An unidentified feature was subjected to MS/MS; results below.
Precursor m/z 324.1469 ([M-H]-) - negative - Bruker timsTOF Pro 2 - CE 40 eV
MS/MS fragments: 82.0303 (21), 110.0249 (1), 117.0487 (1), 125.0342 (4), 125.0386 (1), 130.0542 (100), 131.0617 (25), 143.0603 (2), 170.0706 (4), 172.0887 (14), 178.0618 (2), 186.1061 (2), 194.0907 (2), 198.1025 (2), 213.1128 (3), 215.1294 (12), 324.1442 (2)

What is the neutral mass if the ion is [M-H]-? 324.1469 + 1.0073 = 325.1542 Da.
The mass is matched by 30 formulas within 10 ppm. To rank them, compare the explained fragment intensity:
C14H23N5O2S -9.4 ppm, 100%
C17H19N5O2 +0.9 ppm, 98%
C14H20FN5O3 -2.6 ppm, 98%
C15H24N3O3P -4.2 ppm, 97%
Fragment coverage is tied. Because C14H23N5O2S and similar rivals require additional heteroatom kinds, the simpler C17H19N5O2 is chosen (+0.9 ppm; RDBE 11).
Fragment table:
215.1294 C12H15N4-, loss of C5H3NO2
172.0887 C10H10N3-, loss of C7H8N2O2
131.0617 C8H7N2-, loss of C9H11N3O2
130.0542 C8H6N2-, loss of C9H12N3O2
82.0303 C4H4NO-, loss of C13H14N4O
Fragment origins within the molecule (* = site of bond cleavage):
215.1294 *N1CCN(Cc2nc3ccccc3[nH]2)CC1
131.0617 *Cc1nc2ccccc2[nH]1
130.0542 *Cc1nc2ccccc2[nH]1
82.0303 *c1cc(C)no1
Identified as C(=O)(c1cc(C)no1)N1CCN(Cc2nc3ccccc3[nH]2)CC1 (molecular formula C17H19N5O2).
